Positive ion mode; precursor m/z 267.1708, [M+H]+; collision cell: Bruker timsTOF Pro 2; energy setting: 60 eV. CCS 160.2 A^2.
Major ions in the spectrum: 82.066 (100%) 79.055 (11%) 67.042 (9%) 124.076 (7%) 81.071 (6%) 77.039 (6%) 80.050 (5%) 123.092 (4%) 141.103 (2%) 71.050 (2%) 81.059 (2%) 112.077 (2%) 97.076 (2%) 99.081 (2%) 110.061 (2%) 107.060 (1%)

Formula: C14H22N2O3
Smiles: Cc1noc(C)c1CCNC(=O)C1CCCOC1C
